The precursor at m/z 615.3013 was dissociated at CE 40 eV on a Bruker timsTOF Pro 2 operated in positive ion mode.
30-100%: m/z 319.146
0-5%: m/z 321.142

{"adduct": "[2M+Na]+", "formula": "C15H24N2O2S"}
